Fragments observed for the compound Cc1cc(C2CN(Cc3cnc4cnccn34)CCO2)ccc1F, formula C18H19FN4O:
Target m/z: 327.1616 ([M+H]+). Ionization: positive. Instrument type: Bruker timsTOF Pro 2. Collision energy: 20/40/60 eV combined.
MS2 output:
79.0297 : 4 / 115.0547 : 4 [C9H7+] / 117.0704 : 2 [C9H9+] / 120.0560 : 16 [C6H6N3+] / 123.0609 : 11 [C8H8F+] / 132.0560 : 100 [C7H6N3+] / 137.0764 : 7 [C9H10F+] / 146.0530 : 3 [C10H7F+] / 148.0564 : 3 [C9H7FN+] / 149.0708 : 6 / 150.0721 : 3 [C9H9FN+] / 163.0792 : 2 [C10H10FN+] / 178.1032 : 7 [C11H13FN+] / 208.1135 : 22 [C12H15FNO+] / 327.1620 : 38 [C18H20FN4O+]
Collision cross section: 183.6
